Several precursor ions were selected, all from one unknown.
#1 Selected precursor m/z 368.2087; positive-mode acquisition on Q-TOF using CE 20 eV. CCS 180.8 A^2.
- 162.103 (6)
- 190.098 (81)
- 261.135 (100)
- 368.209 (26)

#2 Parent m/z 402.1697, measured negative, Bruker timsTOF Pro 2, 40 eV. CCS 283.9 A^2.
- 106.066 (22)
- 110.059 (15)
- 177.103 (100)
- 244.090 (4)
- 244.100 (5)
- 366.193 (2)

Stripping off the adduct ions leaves 367.2014 from 368.2087 as [M+H]+, 367.2003 from 402.1697 as [M+Cl]-.
{"formula": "C20H25N5O2", "fragments": "from the [M+H]+ precursor, 261.135 C13H17N4O2+, 190.098 C10H12N3O+, 162.103 C9H12N3+", "smiles": "Cc1ccc(NC(=O)CN(C)C(=O)C2CCN(c3cnccn3)CC2)cc1"}
